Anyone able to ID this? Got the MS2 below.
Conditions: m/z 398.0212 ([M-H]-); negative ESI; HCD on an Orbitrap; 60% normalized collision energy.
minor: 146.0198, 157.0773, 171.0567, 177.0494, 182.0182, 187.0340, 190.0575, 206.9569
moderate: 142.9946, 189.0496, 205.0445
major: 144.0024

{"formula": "C16H15ClFN3O2S2", "smiles": "Cc1cc(-c2c(C)sc(C)c2S(=O)(=O)Nc2ccc(F)c(Cl)c2)n[nH]1"}
